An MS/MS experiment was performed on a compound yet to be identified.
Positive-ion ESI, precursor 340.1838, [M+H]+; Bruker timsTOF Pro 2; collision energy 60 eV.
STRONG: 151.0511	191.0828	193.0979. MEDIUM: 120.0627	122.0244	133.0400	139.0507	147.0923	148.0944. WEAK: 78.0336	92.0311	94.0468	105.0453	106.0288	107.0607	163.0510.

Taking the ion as [M+H]+, the neutral mass is 340.1838 - 1.0073 = 339.1765 Da.
Q: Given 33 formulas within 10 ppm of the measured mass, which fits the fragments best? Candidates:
C10H23F2N9S 0.0 ppm, 83%
C12H21N9O3 -0.6 ppm, 97%
C17H23F2N3O2 +2.0 ppm, 100%
C12H24ClF2N7 +4.6 ppm, 93%
C16H25N3O5 -8.5 ppm, 92%
Formula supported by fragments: C17H23F2N3O2, +2.0 ppm, RDBE 7.
Working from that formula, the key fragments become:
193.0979 C10H13N2O2+, loss of C7H11F2N
191.0828 C10H11N2O2+, loss of C7H13F2N
151.0511 C7H7N2O2+, loss of C10H17F2N
148.0944 C7H12F2N+, loss of C10H12N2O2
133.0400 C7H5N2O+, loss of C10H19F2NO
122.0244 C6H4NO2+, loss of C11H20F2N2
120.0627 C5H8F2N+, loss of C12H16N2O2
ID: O=C(OC1CCN(CC(F)F)CC1)c1ccc(N2CCCC2)nc1  FORMULA: C17H23F2N3O2
